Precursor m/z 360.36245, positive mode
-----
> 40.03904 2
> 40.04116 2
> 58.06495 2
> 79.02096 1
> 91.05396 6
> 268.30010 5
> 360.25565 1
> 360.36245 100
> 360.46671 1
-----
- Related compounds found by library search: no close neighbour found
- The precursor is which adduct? [M]+
- Which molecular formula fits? C25H46N+
- Assign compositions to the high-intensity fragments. 268.30010 C18H38N+; 91.05396 C7H7+
- Which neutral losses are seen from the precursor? C7H8 (toluene) to 268.30010
- What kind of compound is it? Benzene and substituted derivatives / Phenylmethylamines
- Please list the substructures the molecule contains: quaternary ammonium, benzene ring, long alkyl chain
- Top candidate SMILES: CCCCCCCCCCCCCCCC[N+](C)(C)Cc1ccccc1
- Name: Cetalkonium
- Instrument: Orbitrap ID-X
- Which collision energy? NCE 20%
